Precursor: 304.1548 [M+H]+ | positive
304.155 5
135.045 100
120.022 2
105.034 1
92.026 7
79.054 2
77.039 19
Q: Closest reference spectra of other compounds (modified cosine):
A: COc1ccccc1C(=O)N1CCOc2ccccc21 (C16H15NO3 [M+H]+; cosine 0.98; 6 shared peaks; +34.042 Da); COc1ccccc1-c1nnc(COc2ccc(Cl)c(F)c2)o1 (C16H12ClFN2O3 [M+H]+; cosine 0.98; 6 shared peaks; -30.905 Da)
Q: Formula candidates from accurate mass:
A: C17H21NO4 (+1.5 ppm), C14H22FNO5 (-2.2 ppm), C11H22N5O3P (+4.9 ppm), C17H22ClN3 (-8.9 ppm), C14H25NO4S (-9.6 ppm); 23 CHNOPSFCl formulas within 10 ppm
Q: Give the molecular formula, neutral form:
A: C17H21NO4
Q: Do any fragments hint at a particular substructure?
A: 135.045 = methylenedioxybenzyl or methoxybenzoyl, 77.039 = phenyl
Q: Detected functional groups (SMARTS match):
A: carboxylic acid, amide, methoxy, benzene ring, pyrrolidine
Q: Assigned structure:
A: COc1ccccc1C(=O)N1C(C(=O)O)CC2CCCCC21
Q: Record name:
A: 1-(2-methoxybenzoyl)-octahydro-1H-indole-2-carboxylic acid
Q: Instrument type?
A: Bruker timsTOF Pro 2
Q: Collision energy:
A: 20/40/60 eV combined
Q: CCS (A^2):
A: 166.6
